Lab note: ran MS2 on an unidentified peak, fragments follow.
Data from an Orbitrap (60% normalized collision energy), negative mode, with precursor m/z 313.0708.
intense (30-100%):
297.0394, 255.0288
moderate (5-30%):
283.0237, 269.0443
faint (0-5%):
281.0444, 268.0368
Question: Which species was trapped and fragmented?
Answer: [M-H]-
Question: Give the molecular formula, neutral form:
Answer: C17H14O6
Question: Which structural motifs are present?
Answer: phenol, methoxy, benzene ring
Question: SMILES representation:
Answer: COc1cc(O)c2c(=O)cc(-c3ccc(O)c(OC)c3)oc2c1
Question: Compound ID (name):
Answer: Velutin
Question: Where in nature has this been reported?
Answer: Lethedon tannensis, Artemisia gmelinii, among others
